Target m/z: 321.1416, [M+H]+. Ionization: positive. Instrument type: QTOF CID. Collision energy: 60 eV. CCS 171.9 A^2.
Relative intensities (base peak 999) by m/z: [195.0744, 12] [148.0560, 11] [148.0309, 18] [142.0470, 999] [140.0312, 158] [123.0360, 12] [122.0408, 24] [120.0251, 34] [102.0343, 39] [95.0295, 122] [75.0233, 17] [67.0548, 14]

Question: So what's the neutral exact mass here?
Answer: 320.1336
Question: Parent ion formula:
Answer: C17H19F2N2O2+
Question: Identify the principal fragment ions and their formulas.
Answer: 142.0470 C7H6F2N+; 140.0312 C7H4F2N+; 102.0343 C7H4N+; 95.0295 C6H4F+
Question: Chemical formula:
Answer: C17H18F2N2O2
Question: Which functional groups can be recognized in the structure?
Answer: amide, lactam, benzene ring, aryl fluoride
Question: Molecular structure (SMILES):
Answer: O=C(CC1C=CCC1)NC1CCN(c2c(F)cccc2F)C1=O
